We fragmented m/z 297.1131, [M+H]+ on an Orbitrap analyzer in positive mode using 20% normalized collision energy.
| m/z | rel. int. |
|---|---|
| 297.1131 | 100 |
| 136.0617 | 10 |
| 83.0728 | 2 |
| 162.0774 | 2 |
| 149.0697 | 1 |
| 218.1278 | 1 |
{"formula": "C11H16N6O2S", "smiles": "CC1CN(c2ncnc3nc[nH]c23)CCN1S(C)(=O)=O"}
